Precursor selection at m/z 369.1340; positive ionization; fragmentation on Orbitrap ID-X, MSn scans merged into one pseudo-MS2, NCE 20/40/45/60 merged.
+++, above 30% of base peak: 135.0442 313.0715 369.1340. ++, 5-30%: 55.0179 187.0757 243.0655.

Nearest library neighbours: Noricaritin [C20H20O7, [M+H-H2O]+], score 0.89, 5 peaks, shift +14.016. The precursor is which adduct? [M+H-H2O]+. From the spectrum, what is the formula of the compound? C21H22O7. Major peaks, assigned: 313.0715 C17H13O6+; 243.0655 C14H11O4+; 55.0179 C3H3O+. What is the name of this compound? Wushanicaritin. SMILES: CC(C)(O)CCc1c(O)cc(O)c2c(=O)c(O)c(-c3ccc(OC)cc3)oc12.
